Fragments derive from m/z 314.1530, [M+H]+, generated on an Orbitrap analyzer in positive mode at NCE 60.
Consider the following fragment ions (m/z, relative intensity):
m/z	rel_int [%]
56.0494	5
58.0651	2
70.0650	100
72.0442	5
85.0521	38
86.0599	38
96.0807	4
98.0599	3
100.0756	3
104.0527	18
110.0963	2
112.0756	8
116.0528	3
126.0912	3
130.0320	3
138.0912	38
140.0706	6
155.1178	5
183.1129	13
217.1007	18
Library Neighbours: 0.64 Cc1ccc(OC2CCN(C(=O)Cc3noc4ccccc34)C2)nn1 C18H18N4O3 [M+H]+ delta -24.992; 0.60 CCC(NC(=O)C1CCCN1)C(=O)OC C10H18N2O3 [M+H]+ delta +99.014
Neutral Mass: 313.1460
Formula: C14H23N3O3S
Fragments: 138.0912 C8H12NO+, 85.0521 C4H7NO+, 70.0650 C4H8N+
Rdbe: 5
Smiles: O=C1NCCCC1N1CCOC(C(=O)N2CCSCC2)C1
